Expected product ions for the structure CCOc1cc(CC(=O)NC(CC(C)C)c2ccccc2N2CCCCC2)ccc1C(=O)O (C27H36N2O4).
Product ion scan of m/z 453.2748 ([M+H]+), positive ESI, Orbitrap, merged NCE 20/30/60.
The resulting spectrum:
TALL: [86.0962 [C5H12N+]	162.1275 [C11H16N+]	174.1275 [C12H16N+]	230.1900 [C16H24N+]]
MEDIUM: [146.0962 [C10H12N+]	172.1119 [C12H14N+]	292.1542 [C16H22NO4+]	453.2741 [C27H37N2O4+]]
SHORT: [106.0649 [C7H8N+]	118.0649 [C8H8N+]	132.0805 [C9H10N+]]
